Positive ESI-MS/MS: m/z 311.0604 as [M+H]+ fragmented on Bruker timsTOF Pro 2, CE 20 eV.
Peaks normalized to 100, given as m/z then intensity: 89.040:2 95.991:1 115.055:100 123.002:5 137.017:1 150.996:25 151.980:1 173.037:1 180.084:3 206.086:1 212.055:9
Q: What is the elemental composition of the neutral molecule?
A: C15H10N4O2S
Q: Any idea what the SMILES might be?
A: O=C(OCC#Cc1ccccc1)c1sccc1-n1cnnn1
